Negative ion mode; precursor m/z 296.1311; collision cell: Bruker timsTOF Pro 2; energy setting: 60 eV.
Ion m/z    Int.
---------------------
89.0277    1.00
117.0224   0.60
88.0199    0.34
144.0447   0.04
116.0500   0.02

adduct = [M-H]-
formula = C15H20FNO4
smiles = COC(CNC(=O)c1ccc(C(=O)O)cc1F)C(C)(C)C
